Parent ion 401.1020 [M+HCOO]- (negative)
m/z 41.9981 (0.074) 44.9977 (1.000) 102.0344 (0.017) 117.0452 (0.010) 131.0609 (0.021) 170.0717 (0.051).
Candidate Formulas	C18H17ClN4O2 (-0.6 ppm), C13H17ClF4N4O (+3.1 ppm), C11H14ClFN10O (+3.8 ppm); 51 CHNOPSFCl formulas within 5 ppm
Formula	C18H17ClN4O2
Precursor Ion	C19H18ClN4O4-
Diagnostic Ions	41.9981 = cyanate
Smiles	COc1cc(Cl)cc(C(=O)NCCc2cnn(-c3ccccc3)n2)c1
Instrument	Orbitrap ID-X
Collision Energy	NCE 60
